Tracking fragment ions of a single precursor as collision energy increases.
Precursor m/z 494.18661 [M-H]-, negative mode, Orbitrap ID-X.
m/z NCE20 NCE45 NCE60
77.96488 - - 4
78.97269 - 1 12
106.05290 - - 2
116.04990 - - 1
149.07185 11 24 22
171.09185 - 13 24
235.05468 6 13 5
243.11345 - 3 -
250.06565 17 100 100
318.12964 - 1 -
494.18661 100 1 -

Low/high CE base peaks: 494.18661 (C25H28N5O4S-) / 250.06565 (C11H12N3O2S-).
Question: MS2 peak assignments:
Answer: 250.06565 C11H12N3O2S-; 235.05468 C11H11N2O2S-; 149.07185 C8H9N2O-; 78.97269 HNO2S-
Question: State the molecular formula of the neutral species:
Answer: C25H29N5O4S
Question: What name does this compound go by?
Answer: 1-[(3,5-DIMETHYL-1-PHENYL-1H-PYRAZOL-4-YL)SULFONYL]-N-(4-ACETAMIDOPHENYL)PIPERIDINE-4-CARBOXAMIDE
Question: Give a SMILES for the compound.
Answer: CC(=O)Nc1ccc(NC(=O)C2CCN(S(=O)(=O)c3c(C)nn(-c4ccccc4)c3C)CC2)cc1
